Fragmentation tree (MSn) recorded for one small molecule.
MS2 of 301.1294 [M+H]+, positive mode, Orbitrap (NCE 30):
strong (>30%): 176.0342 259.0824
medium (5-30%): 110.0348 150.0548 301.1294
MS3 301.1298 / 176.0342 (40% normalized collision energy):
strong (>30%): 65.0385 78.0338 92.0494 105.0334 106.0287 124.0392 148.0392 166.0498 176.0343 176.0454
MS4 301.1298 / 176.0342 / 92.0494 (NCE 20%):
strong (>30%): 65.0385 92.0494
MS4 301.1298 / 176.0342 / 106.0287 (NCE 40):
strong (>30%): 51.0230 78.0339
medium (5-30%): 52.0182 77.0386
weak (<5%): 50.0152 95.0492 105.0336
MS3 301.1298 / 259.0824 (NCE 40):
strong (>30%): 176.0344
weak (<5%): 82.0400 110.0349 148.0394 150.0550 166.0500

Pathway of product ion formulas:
C15H17N4O3+, minus C6H11N3 gives C9H6NO3+, minus C3O3 gives C6H6N+
C15H17N4O3+, minus C6H11N3 gives C9H6NO3+, minus C3H2O2 gives C6H4NO+
C15H17N4O3+, minus C3H6 gives C12H11N4O3+
Formula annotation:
C15H16N4O3
Which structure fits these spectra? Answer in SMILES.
CC(C)n1cc(NC(=O)c2ccc3c(c2)NC(=O)CO3)cn1
